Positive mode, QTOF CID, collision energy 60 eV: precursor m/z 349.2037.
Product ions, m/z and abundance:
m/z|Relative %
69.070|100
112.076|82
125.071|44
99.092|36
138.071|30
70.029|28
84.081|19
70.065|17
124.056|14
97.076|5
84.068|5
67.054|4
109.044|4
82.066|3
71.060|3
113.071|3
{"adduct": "[M+H]+", "formula": "C18H25FN4O2", "smiles": "c1cc(F)ccc1NC(=O)CN1CCN(C(=O)N2CCCCC2)CC1", "name": "N-(4-fluorophenyl)-2-[4-(piperidine-1-carbonyl)piperazin-1-yl]acetamide"}
